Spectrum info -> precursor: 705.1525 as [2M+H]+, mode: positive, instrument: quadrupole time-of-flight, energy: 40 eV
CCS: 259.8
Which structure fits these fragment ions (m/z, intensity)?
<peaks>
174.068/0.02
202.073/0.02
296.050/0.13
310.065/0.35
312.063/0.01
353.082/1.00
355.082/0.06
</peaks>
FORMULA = C16H12N6O2S
SMILES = Cn1nnnc1-c1cccc(NC(=O)c2cc(-c3cccs3)on2)c1
